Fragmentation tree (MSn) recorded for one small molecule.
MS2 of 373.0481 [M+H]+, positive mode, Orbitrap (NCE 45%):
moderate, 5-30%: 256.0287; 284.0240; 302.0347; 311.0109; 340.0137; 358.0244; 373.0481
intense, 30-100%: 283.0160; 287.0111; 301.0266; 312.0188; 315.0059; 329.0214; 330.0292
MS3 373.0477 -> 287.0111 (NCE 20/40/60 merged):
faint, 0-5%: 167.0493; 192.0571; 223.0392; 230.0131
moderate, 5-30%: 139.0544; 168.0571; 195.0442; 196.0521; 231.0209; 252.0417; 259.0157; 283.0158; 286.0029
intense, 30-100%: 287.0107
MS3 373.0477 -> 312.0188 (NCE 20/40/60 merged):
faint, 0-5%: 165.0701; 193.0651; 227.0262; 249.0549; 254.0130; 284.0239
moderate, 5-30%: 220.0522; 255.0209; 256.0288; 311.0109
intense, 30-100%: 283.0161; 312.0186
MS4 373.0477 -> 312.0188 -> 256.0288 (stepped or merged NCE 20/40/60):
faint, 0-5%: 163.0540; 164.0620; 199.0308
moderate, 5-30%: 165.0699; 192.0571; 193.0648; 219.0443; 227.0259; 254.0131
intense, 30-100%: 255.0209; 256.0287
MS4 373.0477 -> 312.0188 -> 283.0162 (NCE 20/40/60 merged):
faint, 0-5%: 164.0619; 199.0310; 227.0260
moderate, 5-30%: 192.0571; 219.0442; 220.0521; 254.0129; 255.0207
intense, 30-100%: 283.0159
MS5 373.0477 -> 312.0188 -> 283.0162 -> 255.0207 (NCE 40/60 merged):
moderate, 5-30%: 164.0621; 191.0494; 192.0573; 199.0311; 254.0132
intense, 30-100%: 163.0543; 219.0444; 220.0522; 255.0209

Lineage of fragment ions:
C19H14ClO6+ -(C4H6O2)-> C15H8ClO4+
C19H14ClO6+ -(C2H5O2)-> C17H9ClO4+ -(C2O2)-> C15H9ClO2+
C19H14ClO6+ -(C2H5O2)-> C17H9ClO4+ -(CHO)-> C16H8ClO3+ -(CO)-> C15H8ClO2+
Neutral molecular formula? C19H13ClO6. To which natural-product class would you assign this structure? Polyketides; Xanthones; Methyl xanthones. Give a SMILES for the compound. COc1c(Cl)ccc2oc3cc4c(c(OC)c3c(=O)c12)C1C=COC1O4. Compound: Austocystin A. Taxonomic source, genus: Aspergillus.
